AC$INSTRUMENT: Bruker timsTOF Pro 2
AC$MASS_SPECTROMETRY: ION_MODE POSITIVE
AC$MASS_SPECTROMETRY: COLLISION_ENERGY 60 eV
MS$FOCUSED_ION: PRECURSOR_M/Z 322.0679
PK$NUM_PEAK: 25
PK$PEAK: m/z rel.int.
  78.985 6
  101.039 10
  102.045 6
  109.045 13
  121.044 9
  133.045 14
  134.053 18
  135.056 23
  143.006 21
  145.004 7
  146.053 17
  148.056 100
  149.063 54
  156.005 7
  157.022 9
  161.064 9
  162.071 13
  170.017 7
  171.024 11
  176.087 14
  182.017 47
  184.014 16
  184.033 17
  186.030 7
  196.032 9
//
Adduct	[M+H]+
Neutral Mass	321.0602
Precursor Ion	C13H18ClFNO3S+
Fragments	182.017 C9H6ClFN+, 149.063 C6H13O2S+, 148.056 C9H7FN+, 143.006 C7H5ClF+, 134.053 C9H7F+
Diagnostic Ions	109.045 = fluorobenzyl
Formula	C13H17ClFNO3S
Rdbe	5
Groups	tertiary amine, benzene ring, morpholine, aryl fluoride, aryl chloride
Smiles	CS(=O)(=O)CCN1CCOC(c2ccc(F)c(Cl)c2)C1
